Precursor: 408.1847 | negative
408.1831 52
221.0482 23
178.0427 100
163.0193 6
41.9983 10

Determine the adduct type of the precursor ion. [M-H]-. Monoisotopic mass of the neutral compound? 409.1921. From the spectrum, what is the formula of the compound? C24H28ClN3O. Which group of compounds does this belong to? Phenylpiperidines. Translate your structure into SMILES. CCc1c(C(=O)NCCc2ccc(N3CCCCC3)cc2)[nH]c2ccc(Cl)cc12. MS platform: Orbitrap ID-X, MSn scans merged into one pseudo-MS2. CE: stepped or merged NCE 20/40/45/60.
